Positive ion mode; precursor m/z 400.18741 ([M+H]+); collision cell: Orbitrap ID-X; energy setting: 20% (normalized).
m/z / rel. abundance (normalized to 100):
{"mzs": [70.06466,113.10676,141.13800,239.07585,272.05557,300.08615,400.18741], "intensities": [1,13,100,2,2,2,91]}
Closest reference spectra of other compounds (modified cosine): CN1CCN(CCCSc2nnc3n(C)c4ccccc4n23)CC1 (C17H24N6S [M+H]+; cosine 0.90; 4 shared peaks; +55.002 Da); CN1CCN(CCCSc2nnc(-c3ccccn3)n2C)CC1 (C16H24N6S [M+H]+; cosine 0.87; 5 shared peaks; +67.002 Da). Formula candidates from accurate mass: C22H29N3S2 (-0.4 ppm), C17H21F4N7 (+1.7 ppm), C18H29ClF3NO3 (+3.3 ppm), C9H25F4N9O2S (+3.3 ppm), C17H29F3NO4P (+3.8 ppm); 41 CHNOPSFCl formulas within 5 ppm. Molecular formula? C22H29N3S2. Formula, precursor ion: C22H30N3S2+. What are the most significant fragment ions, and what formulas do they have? 141.13800 C8H17N2+, 113.10676 C6H13N2+. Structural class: Phenothiazines. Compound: thiethylperazine. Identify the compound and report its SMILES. CCSc1ccc2c(c1)N(CCCN1CCN(C)CC1)c1ccccc1S2.
